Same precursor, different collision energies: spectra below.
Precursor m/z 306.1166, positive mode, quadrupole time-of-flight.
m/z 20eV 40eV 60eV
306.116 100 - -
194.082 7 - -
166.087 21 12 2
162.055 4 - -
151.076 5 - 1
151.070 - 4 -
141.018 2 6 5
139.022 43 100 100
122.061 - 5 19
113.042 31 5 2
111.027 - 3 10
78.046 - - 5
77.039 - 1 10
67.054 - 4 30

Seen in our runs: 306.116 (C16H20NO3S+) tops the low-energy scan, 139.022 (C7H7OS+) tops the high-energy scan.
Q: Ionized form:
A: [M+H]+
Q: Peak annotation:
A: 166.087 C9H12NO2+; 139.022 C7H7OS+; 122.061 C7H8NO+; 113.042 C6H9S+; 77.039 C6H5+
Q: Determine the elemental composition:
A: C16H19NO3S
Q: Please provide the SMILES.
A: COc1cc(C)c(NC(=O)c2cc(C)c(C)s2)cc1OC
Q: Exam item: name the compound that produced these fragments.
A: N-(4,5-dimethoxy-2-methylphenyl)-4,5-dimethylthiophene-2-carboxamide
